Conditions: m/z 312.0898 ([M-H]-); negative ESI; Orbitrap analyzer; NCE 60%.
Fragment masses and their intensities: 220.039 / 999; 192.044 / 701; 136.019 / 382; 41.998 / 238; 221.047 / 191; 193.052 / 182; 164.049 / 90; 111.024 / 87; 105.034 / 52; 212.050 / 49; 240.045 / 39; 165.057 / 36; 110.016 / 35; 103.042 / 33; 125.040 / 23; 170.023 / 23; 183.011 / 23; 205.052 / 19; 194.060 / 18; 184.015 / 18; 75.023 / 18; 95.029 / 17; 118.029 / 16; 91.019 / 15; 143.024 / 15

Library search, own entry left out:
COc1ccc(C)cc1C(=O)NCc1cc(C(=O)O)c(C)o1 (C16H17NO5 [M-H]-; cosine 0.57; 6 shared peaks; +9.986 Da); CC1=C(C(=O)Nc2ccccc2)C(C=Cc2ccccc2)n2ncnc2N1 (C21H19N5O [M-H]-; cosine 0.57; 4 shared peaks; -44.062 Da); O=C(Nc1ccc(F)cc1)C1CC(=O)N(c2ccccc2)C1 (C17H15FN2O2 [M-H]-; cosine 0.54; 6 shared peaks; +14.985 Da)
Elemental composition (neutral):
C15H12FN5O2
functional_groups:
amide, methoxy, benzene ring, aryl fluoride
Structure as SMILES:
COc1ccc(C(=O)Nc2cccc(-c3nn[nH]n3)c2)c(F)c1
